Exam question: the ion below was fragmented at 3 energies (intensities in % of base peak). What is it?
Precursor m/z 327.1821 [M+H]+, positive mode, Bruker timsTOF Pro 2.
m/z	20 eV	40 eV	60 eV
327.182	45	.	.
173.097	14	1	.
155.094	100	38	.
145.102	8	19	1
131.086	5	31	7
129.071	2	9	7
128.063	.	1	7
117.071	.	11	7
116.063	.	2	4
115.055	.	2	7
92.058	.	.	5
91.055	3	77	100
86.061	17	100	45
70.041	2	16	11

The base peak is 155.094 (C6H11N4O+) when the collision energy is low and 91.055 (C7H7+) when it is high.
Empirical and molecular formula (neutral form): C18H22N4O2. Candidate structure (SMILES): O=C(CC1CC1Cc1ccccc1)N1CCOCC1c1nc[nH]n1.
